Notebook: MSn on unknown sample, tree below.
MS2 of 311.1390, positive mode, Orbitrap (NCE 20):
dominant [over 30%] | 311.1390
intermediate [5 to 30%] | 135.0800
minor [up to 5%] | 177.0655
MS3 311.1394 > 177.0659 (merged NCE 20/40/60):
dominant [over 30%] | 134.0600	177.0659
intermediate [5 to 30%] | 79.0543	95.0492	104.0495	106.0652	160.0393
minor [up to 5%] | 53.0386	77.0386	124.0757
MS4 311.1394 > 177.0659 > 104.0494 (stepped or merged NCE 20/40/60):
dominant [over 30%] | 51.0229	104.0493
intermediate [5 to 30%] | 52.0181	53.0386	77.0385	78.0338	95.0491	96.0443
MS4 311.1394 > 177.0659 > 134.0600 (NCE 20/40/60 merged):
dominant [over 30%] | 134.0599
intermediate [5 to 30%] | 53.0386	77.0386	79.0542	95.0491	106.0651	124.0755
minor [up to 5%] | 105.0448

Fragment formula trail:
C18H19N2O3+ -(C9H10O)-> C9H9N2O2+ -(C2H3NO2)-> C7H6N+
C18H19N2O3+ -(C9H10O)-> C9H9N2O2+ -(CHNO)-> C8H8NO+
Adduct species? [M+H]+. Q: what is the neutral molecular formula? C18H18N2O3. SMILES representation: C(CNC(=O)c1cc2nc(C)ccc2o1)c1ccc(OC)cc1.
